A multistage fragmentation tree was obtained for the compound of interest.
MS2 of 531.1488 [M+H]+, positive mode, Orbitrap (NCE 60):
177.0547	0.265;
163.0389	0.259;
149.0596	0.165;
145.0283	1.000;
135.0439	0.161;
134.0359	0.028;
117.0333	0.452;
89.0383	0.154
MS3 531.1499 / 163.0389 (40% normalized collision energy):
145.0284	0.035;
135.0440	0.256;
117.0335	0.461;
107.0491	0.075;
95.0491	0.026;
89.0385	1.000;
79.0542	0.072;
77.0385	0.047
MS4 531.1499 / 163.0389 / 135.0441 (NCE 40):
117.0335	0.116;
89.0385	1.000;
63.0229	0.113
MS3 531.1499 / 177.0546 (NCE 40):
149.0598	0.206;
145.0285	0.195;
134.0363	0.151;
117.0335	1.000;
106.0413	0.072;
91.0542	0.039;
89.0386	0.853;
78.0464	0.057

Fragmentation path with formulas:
C26H27O12+, minus C17H20O9 gives C9H7O3+, minus CO gives C8H7O2+
C26H27O12+, minus C16H18O9 gives C10H9O3+
1. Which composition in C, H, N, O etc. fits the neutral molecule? C26H26O12
2. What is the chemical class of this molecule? Organic oxygen compounds > Organooxygen compounds > Alcohols and polyols
3. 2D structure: COc1ccc(C=CC(=O)OC2C(O)CC(O)(C(=O)O)CC2OC(=O)C=Cc2ccc(O)c(O)c2)cc1O
